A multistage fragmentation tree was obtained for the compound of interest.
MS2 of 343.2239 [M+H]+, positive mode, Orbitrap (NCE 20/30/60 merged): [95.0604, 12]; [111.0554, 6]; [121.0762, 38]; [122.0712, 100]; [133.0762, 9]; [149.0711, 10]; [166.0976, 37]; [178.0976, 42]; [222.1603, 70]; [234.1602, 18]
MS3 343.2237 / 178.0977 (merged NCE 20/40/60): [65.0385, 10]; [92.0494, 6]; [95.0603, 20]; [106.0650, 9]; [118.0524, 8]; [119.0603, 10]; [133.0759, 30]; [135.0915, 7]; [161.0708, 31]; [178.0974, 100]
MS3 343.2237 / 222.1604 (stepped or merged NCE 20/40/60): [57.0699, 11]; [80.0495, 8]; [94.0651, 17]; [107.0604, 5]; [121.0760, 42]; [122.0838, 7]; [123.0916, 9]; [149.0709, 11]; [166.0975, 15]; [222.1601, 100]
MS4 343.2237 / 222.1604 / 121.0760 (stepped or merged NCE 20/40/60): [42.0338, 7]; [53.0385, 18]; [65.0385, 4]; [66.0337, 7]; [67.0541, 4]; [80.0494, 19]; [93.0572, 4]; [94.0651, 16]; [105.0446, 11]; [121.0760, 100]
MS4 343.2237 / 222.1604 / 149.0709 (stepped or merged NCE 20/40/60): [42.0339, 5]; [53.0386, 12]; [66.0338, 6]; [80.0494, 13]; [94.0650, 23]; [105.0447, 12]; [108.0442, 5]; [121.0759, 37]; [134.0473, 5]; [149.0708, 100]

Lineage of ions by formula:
C18H27N6O+, minus C9H15N3 gives C9H12N3O+
C18H27N6O+, minus C6H7N3 gives C12H20N3O+, minus C5H11NO gives C7H9N2+
C18H27N6O+, minus C6H7N3 gives C12H20N3O+, minus C4H11N gives C8H9N2O+
Empirical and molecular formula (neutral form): C18H26N6O
Please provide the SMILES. Cc1cnc(NCC2CC(=O)N(C(C)(C)C)C2c2cnn(C)c2)nc1
